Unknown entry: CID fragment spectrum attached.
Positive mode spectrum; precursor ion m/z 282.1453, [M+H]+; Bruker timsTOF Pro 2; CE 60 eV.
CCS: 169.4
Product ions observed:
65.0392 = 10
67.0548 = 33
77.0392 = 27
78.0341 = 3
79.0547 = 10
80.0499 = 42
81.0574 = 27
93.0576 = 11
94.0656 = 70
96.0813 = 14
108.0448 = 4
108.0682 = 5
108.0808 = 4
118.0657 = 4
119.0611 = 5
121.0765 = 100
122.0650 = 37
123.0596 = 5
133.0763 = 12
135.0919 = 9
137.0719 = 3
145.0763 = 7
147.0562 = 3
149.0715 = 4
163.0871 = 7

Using [M+H]+, the arithmetic 282.1453 - 1.0073 gives 281.1380 Da for M.
16 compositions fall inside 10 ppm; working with C13H19N3O4 (+1.7 ppm; RDBE 6).
Taking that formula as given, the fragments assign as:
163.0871 C9H11N2O+, loss of C4H9NO3
145.0763 C9H9N2+, loss of C4H11NO4
135.0919 C8H11N2+, loss of C5H9NO4
133.0763 C8H9N2+, loss of C5H11NO4
121.0765 C7H9N2+, loss of C6H11NO4
Which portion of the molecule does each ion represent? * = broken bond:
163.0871 *C(=O)c1cnc(C)nc1C(C)C
135.0919 *c1cnc(C)nc1C(C)C
133.0763 *c1cnc(C)nc1C(C)C
Best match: Cc1ncc(C(=O)NCC(C)(O)C(=O)O)c(C(C)C)n1 [C13H19N3O4]
